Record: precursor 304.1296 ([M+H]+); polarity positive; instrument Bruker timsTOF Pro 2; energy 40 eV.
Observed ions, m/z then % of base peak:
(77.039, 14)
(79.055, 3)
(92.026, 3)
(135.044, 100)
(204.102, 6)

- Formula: C15H17N3O4
- 2D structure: COc1ccccc1C(=O)NC1COCC1Oc1cn[nH]c1
